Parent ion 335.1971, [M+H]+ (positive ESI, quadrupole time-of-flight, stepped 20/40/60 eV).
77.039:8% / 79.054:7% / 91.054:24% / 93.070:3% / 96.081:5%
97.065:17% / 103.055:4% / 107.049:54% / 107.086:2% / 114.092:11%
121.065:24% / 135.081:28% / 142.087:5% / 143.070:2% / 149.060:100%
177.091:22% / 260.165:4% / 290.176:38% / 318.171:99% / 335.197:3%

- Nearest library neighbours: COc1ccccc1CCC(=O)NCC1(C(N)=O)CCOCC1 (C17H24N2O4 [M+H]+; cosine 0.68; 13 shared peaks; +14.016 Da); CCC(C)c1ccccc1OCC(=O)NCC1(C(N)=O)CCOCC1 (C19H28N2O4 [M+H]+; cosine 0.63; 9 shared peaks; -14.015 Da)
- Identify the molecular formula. C18H26N2O4
- List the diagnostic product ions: 91.054 = benzyl/tropylium, 77.039 = phenyl
- RDBE: 7
- Report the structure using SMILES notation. CCOc1ccccc1CCC(=O)NCC1(C(N)=O)CCOCC1
